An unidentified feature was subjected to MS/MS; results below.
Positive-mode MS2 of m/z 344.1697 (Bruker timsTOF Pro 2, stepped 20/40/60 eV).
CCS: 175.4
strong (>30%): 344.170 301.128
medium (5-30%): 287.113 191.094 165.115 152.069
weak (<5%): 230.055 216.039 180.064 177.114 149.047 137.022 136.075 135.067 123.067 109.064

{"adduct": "[M+H]+", "neutral_mass": "343.1620", "precursor_ion": "C15H21F3N5O+", "fragments": "301.128 C13H16F3N4O+, 287.113 C12H14F3N4O+, 191.094 C9H11N4O+, 180.064 C7H9F3NO+, 152.069 C6H9F3N+", "formula": "C15H20F3N5O", "rdbe": "7", "groups": "amide; tertiary amine; aniline nitrogen; pyrrolidine; pyrimidine; trifluoromethyl", "smiles": "C1CCN(c2ncncc2NC(=O)C2CN(C)CC2C(F)(F)F)C1"}
